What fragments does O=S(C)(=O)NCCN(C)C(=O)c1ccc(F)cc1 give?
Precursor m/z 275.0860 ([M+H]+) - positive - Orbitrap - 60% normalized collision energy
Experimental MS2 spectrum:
123.0238 (100), 123.0346 (37), 113.0393 (34), 95.0289 (3)
